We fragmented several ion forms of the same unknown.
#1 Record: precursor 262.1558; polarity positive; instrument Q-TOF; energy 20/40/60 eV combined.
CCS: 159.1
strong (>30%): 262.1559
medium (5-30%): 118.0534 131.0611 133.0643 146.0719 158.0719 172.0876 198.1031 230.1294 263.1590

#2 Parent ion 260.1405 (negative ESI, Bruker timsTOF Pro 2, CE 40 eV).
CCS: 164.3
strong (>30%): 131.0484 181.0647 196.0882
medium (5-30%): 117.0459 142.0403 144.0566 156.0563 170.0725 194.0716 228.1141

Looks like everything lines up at 261.1485 from 262.1558 as [M+H]+; 261.1478 from 260.1405 as [M-H]- neutral.
1. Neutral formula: C14H19N3O2
2. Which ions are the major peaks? from the [M+H]+ precursor, 230.1294 C13H16N3O+, 198.1031 C12H12N3+, 158.0719 C9H8N3+, 146.0719 C8H8N3+, 118.0534 C7H6N2+
3. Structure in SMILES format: COCC1CC(OC)CN1c1nc2ccccc2[nH]1
